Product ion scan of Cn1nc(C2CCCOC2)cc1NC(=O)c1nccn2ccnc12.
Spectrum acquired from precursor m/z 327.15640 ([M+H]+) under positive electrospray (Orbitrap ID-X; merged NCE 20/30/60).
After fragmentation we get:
strong (>30%): 120.05556 327.15656 208.10827 136.05043
medium (5-30%): 190.09758
weak (<5%): 162.06615 67.05409 93.04457 111.05508
